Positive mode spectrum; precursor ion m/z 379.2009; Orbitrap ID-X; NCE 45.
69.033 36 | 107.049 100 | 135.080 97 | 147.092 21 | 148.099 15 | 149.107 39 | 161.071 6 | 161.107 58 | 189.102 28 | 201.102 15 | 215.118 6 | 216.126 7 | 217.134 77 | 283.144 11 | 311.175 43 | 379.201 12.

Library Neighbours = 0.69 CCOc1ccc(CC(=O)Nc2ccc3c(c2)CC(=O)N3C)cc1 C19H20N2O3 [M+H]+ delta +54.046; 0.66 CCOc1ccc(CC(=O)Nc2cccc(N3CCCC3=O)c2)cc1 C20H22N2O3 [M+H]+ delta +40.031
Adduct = [M+H]+
Formula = C23H26N2O3
Fragments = 311.175 C19H23N2O2+; 217.134 C13H17N2O+; 189.102 C11H13N2O+; 161.107 C10H13N2+; 149.107 C9H13N2+; 135.080 C9H11O+; 107.049 C7H7O+; 69.033 C4H5O+
Smiles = c12ccc(NC(=O)Cc3ccc(OCC)cc3)cc1CCCN2C(=O)C1CC1
